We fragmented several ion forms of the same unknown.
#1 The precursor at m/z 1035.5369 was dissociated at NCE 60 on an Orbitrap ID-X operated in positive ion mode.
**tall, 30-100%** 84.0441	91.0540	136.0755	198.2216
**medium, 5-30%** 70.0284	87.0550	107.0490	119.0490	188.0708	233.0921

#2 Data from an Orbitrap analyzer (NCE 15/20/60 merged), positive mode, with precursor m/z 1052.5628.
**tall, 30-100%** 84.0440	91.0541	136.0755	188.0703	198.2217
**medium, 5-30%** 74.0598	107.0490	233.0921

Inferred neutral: 1034.5296 from 1035.5369 as [M+H]+; 1034.5290 from 1052.5628 as [M+NH4]+
Question: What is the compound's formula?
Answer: C47H74N10O16
Question: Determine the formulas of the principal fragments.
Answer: from the [M+NH4]+ precursor, 136.0755 C8H10NO+; 107.0490 C7H7O+; 91.0541 C7H7+
Question: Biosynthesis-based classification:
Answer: Amino acids and Peptides > Oligopeptides
Question: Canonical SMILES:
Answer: CC(C)CCCCCCCCCC1CC(=O)NC(CC(N)=O)C(=O)NC(Cc2ccc(O)cc2)C(=O)NC(CC(N)=O)C(=O)NC(CO)C(=O)NC(CCC(=O)O)C(=O)NC(CO)C(=O)NC(C(C)O)C(=O)N1
Question: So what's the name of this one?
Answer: Bacillomycin Lc 2
